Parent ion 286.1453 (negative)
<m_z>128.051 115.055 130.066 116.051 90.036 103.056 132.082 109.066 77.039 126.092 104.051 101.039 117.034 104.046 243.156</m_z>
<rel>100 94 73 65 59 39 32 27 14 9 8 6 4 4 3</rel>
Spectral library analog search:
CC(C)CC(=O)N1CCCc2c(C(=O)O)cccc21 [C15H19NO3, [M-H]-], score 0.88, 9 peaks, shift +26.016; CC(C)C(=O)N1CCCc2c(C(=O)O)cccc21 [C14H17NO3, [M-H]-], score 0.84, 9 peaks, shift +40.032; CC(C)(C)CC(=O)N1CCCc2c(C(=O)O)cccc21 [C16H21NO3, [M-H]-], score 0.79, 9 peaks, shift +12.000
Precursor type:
[M-H]-
Empirical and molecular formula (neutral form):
C17H21NO3
Fragment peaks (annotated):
130.066 C9H8N-; 128.051 C9H6N-; 116.051 C8H6N-; 115.055 C9H7-; 90.036 C6H4N-
Identify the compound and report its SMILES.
O=C(O)c1cccc2c1CCCN2C(=O)CC1CCCC1
Record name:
1-(2-cyclopentylacetyl)-1,2,3,4-tetrahydroquinoline-5-carboxylic acid
Which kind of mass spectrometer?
Bruker timsTOF Pro 2
Energy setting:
60 eV
CCS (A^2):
176.4
